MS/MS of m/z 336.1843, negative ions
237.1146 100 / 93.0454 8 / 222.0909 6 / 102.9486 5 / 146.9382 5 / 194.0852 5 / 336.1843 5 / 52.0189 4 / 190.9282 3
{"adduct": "[M-H]-", "candidate_formulas": "C17H28N3O2P (-1.0 ppm), C18H28ClN3O (-1.5 ppm), C15H31NO5S (-2.1 ppm), C19H23N5O (+3.9 ppm), C11H24F5N5O (+4.4 ppm); 12 CHNOPSFCl formulas within 5 ppm", "formula": "C19H23N5O", "fragments": "237.1146 C14H13N4-; 222.0909 C13H10N4-; 52.0189 C3H2N-", "smiles": "CCCCNC(=O)Cc1c(C)nc2nc(-c3ccccc3)nn2c1C", "name": "N-BUTYL-2-{5,7-DIMETHYL-2-PHENYL-[1,2,4]TRIAZOLO[1,5-A]PYRIMIDIN-6-YL}ACETAMIDE", "instrument": "Orbitrap ID-X", "collision_energy": "merged NCE 20/30/60"}
